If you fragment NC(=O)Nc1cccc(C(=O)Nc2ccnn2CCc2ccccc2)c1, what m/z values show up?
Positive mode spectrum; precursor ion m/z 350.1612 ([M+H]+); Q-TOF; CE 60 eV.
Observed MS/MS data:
strong (>30%): 105.070 [C8H9+] 77.039 [C6H5+] 79.054 [C6H7+] 146.024 [C8H4NO2+] 103.055 [C8H7+]
medium (5-30%): 90.034 [C6H4N+] 118.029 [C7H4NO+] 211.062 [C11H7N4O+] 92.050 [C6H6N+] 135.056 [C7H7N2O+]
weak (<5%): 163.050 [C8H7N2O2+] 108.045 65.039
Ion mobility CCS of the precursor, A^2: 182.4
